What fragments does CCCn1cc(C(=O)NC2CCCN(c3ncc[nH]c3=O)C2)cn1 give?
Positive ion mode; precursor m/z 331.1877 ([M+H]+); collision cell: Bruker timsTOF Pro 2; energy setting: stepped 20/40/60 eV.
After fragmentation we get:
# intense, >30%
95.025 [C4H3N2O+] 137.072 [C7H9N2O+] 178.098 [C9H12N3O+] 331.189 [C16H23N6O2+]
# moderate, 5-30%
124.051 [C5H6N3O+] 150.067 [C7H8N3O+] 220.145 [C12H18N3O+]
# faint, <5%
97.041 [C4H5N2O+] 196.108 221.104 [C10H13N4O2+]
CCS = 184.0
